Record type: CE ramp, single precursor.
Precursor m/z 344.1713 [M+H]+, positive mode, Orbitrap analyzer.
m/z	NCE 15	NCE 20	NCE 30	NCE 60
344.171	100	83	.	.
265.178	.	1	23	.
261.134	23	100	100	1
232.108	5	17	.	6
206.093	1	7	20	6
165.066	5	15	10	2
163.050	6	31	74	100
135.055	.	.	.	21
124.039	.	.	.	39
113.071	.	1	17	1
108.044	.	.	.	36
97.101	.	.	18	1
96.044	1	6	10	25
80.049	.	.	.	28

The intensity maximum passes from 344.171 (C17H22N5O3+) at low energy to 163.050 (C8H7N2O2+) at high energy.
Fragments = 261.134 C13H17N4O2+, 232.108 C12H14N3O2+, 206.093 C10H12N3O2+, 165.066 C8H9N2O2+, 163.050 C8H7N2O2+, 135.055 C7H7N2O+, 113.071 C5H9N2O+, 108.044 C6H6NO+
Formula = C17H21N5O3
Smiles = CNC(=O)c1ccc(C(=O)N2CCN(Cc3cc(C)no3)CC2)cn1
